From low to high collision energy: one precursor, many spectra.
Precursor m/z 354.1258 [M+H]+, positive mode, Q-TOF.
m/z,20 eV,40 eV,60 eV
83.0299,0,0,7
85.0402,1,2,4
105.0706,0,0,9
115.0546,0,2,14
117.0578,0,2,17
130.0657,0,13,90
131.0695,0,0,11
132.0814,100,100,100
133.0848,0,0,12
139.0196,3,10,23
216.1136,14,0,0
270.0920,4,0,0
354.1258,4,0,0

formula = C19H16FN3O3
smiles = Cc1nnc(C2Cc3ccccc3CN2C(=O)c2c(O)cccc2F)o1
name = 3-fluoro-2-[3-(5-methyl-1,3,4-oxadiazol-2-yl)-1,2,3,4-tetrahydroisoquinoline-2-carbonyl]phenol
